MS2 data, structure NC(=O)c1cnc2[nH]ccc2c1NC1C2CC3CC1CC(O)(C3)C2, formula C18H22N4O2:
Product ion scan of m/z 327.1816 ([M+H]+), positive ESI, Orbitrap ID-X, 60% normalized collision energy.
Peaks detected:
m/z 67.0540, abundance 7; m/z 79.0540, abundance 16; m/z 81.0697, abundance 13; m/z 91.0540, abundance 36; m/z 93.0697, abundance 21; m/z 95.0490, abundance 12; m/z 105.0697, abundance 11; m/z 107.0853, abundance 18; m/z 109.1010, abundance 4; m/z 133.1010, abundance 10; m/z 159.0664, abundance 6; m/z 160.0504, abundance 100; m/z 177.0770, abundance 64; m/z 192.0680, abundance 12; m/z 310.1549, abundance 30; m/z 327.1813, abundance 26
